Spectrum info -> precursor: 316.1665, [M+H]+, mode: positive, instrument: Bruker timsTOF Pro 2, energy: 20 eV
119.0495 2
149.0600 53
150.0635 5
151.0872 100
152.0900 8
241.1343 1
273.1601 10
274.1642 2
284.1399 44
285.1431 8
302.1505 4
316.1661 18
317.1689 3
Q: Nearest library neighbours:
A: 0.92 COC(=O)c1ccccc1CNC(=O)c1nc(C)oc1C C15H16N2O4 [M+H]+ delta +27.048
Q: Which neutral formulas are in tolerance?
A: C17H21N3O3 (+3.0 ppm), C8H26N7O2PS (-4.5 ppm), C14H22F5NO (-9.3 ppm); 34 CHNOPSFCl formulas within 10 ppm
Q: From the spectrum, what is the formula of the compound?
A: C17H21N3O3
Q: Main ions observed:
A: 302.1505 C16H20N3O3+; 284.1399 C16H18N3O2+; 151.0872 C8H11N2O+; 149.0600 C9H9O2+
Q: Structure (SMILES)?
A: c1cc(CNC(=O)c2cc(C(C)C)n(C)n2)cc(C(=O)OC)c1
